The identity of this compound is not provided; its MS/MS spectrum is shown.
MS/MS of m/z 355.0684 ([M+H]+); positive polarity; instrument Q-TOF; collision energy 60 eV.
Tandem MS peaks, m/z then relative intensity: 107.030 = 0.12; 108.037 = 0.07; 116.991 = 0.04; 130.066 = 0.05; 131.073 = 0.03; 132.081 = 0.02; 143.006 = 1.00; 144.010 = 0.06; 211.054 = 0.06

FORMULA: C16H16ClFN2O2S
GROUPS: aniline nitrogen; sulfonamide; benzene ring; aryl fluoride; aryl chloride
SMILES: NS(=O)(=O)c1ccc2c(c1)N(Cc1ccc(F)cc1Cl)CCC2
